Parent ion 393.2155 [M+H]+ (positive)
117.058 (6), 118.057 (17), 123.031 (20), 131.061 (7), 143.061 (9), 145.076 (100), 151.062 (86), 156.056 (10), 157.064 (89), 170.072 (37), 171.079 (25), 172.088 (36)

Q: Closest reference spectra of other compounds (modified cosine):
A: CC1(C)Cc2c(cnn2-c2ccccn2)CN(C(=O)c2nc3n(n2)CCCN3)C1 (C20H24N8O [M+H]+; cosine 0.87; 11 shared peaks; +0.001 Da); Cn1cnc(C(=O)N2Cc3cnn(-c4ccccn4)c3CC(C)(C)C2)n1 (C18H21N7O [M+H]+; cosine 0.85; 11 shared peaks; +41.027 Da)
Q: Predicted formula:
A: C20H24N8O
Q: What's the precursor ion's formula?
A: C20H25N8O+
Q: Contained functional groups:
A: amide, pyridine, pyrazole
Q: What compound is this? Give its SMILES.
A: CC1(C)Cc2c(cnn2-c2ccncc2)CN(C(=O)c2nc3n(n2)CCCN3)C1
Q: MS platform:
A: Bruker timsTOF Pro 2
Q: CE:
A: 60 eV
Q: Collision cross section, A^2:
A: 195.7
